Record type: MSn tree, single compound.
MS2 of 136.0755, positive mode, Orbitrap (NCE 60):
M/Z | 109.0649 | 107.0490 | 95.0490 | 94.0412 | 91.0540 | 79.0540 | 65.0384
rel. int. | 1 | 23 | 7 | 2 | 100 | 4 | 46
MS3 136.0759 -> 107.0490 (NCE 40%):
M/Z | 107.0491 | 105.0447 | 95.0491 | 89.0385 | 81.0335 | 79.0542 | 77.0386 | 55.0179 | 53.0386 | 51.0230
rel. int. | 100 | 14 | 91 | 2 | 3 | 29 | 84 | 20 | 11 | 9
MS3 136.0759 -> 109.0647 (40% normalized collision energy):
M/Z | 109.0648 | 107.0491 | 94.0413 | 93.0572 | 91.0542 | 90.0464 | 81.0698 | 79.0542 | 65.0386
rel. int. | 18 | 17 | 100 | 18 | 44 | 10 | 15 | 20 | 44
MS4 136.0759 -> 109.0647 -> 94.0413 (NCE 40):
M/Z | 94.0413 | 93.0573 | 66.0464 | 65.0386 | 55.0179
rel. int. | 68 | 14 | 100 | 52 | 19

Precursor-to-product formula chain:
C8H10NO+ -(CH3N)-> C7H7O+
C8H10NO+ -(CHN)-> C7H9O+ -(CH3)-> C6H6O+
Question: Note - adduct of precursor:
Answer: [M+H-H2O]+
Question: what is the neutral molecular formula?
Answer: C8H11NO2
Question: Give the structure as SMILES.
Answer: c1cc(O)ccc1C(O)CN
Question: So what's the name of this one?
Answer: Octopamine
